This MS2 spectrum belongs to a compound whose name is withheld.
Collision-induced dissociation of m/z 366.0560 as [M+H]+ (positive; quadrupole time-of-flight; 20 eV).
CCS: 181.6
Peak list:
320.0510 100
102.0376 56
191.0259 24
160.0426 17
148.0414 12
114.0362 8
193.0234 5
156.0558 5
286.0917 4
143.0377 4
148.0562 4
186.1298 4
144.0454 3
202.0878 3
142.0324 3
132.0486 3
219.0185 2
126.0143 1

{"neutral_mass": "365.0489", "neutral_losses": "CH2O2 (formic acid (or H2O + CO)) to 320.0510", "formula": "C17H16ClNO4S", "rdbe": "10", "smiles": "O=C(COc1ccc(Cl)c2ccccc12)NC1(C(=O)O)CCSC1"}
